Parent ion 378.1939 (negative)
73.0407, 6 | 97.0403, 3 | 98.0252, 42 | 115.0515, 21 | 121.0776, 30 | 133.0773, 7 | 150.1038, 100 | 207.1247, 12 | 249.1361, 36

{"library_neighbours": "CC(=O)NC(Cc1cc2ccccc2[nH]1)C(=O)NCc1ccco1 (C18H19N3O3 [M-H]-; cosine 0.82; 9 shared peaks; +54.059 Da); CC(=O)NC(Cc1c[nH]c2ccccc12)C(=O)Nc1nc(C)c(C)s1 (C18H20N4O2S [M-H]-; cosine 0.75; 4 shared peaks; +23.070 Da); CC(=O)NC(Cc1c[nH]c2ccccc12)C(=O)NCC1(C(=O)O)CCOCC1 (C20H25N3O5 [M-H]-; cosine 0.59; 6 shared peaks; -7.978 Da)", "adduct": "[M-H]-", "formula": "C21H25N5O2", "smiles": "CC(=O)NC(Cc1c[nH]c2ccccc12)C(=O)N1CCC(c2ccn[nH]2)CC1", "instrument": "Bruker timsTOF Pro 2", "collision_energy": "40 eV", "ccs": "188.7"}
